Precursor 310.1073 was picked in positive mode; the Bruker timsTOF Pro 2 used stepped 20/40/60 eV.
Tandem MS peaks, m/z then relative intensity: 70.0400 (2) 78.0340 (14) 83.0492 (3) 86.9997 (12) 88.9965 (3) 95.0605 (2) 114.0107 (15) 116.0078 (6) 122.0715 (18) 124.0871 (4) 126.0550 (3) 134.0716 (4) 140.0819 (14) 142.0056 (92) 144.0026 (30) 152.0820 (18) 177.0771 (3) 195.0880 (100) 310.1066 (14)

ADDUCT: [M+H]+
FORMULA: C13H16ClN5O2
SMILES: Cn1cc(Cl)cc1C(=O)NCC1CCOC1c1ncn[nH]1
NAME: 4-chloro-1-methyl-N-{[(2S,3S)-2-(1H-1,2,4-triazol-5-yl)oxolan-3-yl]methyl}-1H-pyrrole-2-carboxamide
